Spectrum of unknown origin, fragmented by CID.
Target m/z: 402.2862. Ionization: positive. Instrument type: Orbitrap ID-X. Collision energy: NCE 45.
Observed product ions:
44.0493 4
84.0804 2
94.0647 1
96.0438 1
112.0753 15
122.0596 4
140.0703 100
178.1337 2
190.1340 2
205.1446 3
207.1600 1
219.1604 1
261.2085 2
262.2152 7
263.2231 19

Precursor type [M+H]+; M(neutral) = 402.2862 - 1.0073 = 401.2789 Da.
How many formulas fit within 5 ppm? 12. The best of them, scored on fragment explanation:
C22H35N5O2 -0.4 ppm, 100%
C19H36FN5O3 -3.2 ppm, 96%
C20H40N3O3P -4.5 ppm, 92%
Assigned: C22H35N5O2; ppm error -0.4; rings + double bonds 8.
Fragment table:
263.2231 C15H27N4+, loss of C7H9NO2
140.0703 C7H10NO2+, loss of C15H26N4
122.0596 C7H8NO+, loss of C15H28N4O
112.0753 C6H10NO+, loss of C16H26N4O
44.0493 C2H6N+, loss of C20H30N4O2
The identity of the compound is Cc1cc(CN(CC(C)C)C(=O)C2CCN(C)C(=O)C2)nc(N2CCCCC2)n1, formula C22H35N5O2.
